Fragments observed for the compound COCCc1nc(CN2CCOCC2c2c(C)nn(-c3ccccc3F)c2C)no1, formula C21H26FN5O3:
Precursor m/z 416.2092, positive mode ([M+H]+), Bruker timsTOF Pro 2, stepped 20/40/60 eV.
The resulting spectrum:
203.0986,100%|416.2100,87%|288.1511,35%|217.1141,24%|233.1094,21%|136.0562,17%|98.0614,16%|226.1193,14%|162.0716,8%|191.0984,8%|313.1464,5%|184.1068,5%|115.0546,5%|161.0626,4%|384.1836,3%|140.0821,3%
CCS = 185.4
